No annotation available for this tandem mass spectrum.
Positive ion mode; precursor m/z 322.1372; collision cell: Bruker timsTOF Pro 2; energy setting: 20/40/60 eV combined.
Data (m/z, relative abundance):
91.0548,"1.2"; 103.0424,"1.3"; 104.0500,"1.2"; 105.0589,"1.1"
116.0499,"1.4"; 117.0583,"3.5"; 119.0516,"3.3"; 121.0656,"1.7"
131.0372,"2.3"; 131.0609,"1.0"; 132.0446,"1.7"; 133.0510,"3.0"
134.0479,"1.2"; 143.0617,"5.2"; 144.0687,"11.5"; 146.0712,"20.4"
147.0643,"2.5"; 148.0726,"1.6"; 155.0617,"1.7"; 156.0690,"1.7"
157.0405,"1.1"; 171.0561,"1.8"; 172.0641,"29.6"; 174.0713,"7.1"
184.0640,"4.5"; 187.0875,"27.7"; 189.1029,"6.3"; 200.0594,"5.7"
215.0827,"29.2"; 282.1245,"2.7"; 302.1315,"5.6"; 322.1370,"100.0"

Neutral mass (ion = [M+H]+): 322.1372 - 1.0073 = 321.1299 Da.
Only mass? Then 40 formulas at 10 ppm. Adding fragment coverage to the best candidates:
C11H15N9O3 +0.4 ppm, 92%
C14H22F2NO3P -1.9 ppm, 82%
C16H17F2N3O2 +3.2 ppm, 98%
C15H19N3O5 -7.9 ppm, 93%
C9H14F3N9O +8.0 ppm, 91%
m/z 302.1315 fits C16H17F2N3O2 (as C16H17FN3O2+) and rules out C15H19N3O5.
Selected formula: C16H17F2N3O2 (error +3.2 ppm, RDBE 9).
Explaining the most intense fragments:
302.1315 C16H17FN3O2+, loss of hydrogen fluoride (FH)
215.0827 C12H11N2O2+, loss of C4H7F2N
146.0712 C8H8N3+, loss of C8H10F2O2
144.0687 C9H8N2+, loss of C7H10F2NO2
117.0583 C5H8FNO+, loss of C11H10FN2O
Q: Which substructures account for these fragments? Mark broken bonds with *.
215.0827 *C(=O)c1cc(C)n(-c2ccc(OC)cc2)n1
Answer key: N-[1-(difluoromethyl)cyclopropyl]-1-(4-methoxyphenyl)-5-methyl-1H-pyrazole-3-carboxamide (C16H17F2N3O2); SMILES COc1ccc(-n2nc(C(=O)NC3(C(F)F)CC3)cc2C)cc1
